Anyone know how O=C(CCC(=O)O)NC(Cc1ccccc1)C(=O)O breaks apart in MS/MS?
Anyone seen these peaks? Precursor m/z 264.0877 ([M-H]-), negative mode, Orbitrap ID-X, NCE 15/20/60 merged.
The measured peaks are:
164.0704, 100 | 246.0755, 74 | 202.0859, 51 | 184.0753, 28 | 98.0239, 24 | 147.0440, 14 | 41.9980, 11 | 111.0317, 10 | 72.0083, 9 | 70.0291, 9 | 91.0545, 6 | 264.0859, 4
